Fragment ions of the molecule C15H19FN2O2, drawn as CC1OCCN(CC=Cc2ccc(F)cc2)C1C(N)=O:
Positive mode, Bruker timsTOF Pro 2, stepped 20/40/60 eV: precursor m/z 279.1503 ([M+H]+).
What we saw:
MAJOR, over 30%: 115.0552	135.0616 [C9H8F+] | MODERATE, 5 to 30%: 109.0457 [C7H6F+]	133.0456 [C9H6F+]
